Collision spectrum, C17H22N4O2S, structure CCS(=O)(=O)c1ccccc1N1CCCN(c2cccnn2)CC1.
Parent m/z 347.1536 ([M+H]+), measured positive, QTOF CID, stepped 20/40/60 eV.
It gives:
msms = [(108.056, 16, "C5H6N3+"), (130.066, 9, "C9H8N+"), (134.072, 20, "C7H8N3+"), (136.087, 46, "C7H10N3+"), (162.103, 34, "C9H12N3+"), (224.075, 10, "C11H14NO2S+"), (347.154, 100, "C17H23N4O2S+")]
Collision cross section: 168.5
